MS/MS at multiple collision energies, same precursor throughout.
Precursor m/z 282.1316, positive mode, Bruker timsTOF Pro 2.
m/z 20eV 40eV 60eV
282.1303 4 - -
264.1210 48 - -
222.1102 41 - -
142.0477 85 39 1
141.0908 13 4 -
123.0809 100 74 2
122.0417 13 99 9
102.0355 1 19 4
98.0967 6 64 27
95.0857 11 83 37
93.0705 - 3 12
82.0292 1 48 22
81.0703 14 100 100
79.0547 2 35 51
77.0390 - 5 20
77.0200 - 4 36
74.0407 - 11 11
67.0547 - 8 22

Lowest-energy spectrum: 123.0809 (C8H11O+) on top. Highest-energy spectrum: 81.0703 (C6H9+) on top.
{"adduct": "[M+H]+", "formula": "C12H18F3NO3", "smiles": "O=C(O)CC1(NC(=O)CCC(F)(F)F)CCCCC1", "name": "2-[1-(4,4,4-trifluorobutanamido)cyclohexyl]acetic acid"}
